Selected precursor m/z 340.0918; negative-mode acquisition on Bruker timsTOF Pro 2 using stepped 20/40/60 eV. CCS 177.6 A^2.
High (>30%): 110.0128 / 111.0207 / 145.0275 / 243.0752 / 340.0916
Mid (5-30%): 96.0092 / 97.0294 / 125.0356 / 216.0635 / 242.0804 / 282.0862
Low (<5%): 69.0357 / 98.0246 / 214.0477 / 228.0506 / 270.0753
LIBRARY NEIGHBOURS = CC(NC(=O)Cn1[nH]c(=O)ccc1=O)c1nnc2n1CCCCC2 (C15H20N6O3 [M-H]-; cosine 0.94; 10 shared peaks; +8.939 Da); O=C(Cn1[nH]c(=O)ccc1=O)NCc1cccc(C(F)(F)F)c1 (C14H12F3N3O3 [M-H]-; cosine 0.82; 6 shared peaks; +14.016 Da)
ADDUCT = [M-H]-
FORMULA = C15H14F3N3O3
SMILES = CC(NC(=O)Cn1[nH]c(=O)ccc1=O)c1ccc(C(F)(F)F)cc1
